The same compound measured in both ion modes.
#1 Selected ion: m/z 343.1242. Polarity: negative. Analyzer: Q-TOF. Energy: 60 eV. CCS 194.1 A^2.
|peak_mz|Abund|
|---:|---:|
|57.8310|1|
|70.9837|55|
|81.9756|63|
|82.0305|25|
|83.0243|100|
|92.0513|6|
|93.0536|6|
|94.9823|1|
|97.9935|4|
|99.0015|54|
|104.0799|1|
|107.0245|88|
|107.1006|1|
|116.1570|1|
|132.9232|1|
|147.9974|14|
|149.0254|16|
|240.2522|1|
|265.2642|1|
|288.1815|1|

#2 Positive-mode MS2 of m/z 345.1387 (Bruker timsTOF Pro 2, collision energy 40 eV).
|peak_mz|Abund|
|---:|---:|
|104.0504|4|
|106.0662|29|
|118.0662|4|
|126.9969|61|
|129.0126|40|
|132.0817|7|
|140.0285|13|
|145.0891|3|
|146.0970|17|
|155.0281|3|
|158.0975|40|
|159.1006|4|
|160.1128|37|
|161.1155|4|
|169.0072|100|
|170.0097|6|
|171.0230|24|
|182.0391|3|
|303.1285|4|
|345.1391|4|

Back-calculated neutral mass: 344.1315 from 343.1242 as [M-H]-, 344.1314 from 345.1387 as [M+H]+.
formula	C17H20N4O2S
fragments	from the [M-H]- precursor, 147.9974 C6H2N3S-, 99.0015 C3H3N2S-, 92.0513 C6H6N-, 82.0305 C4H4NO-, 81.9756 C3NS-
smiles	C(=O)(NCC1CCN(c2ccccc2)C1)c1csc(NC(C)=O)n1
name	2-acetamido-N-[(1-phenylpyrrolidin-3-yl)methyl]-1,3-thiazole-4-carboxamide
